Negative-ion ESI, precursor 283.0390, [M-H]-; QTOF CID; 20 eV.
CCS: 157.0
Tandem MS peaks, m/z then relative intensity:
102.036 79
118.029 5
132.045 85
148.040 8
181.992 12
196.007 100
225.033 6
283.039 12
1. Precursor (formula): C11H11N2O5S-
2. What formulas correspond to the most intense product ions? 225.033 C9H9N2O3S-, 196.007 C8H6NO3S-, 181.992 C7H4NO3S-, 132.045 C8H6NO-, 102.036 C7H4N-
3. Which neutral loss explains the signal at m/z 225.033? C2H2O2
4. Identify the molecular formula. C11H12N2O5S
5. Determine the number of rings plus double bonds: 7
6. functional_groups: carboxylic acid, methoxy, nitrile, sulfonamide, benzene ring
7. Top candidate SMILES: COc1cc(C#N)ccc1S(=O)(=O)N(C)CC(=O)O
8. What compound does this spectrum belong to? 2-(N-methyl-4-cyano-2-methoxybenzenesulfonamido)acetic acid
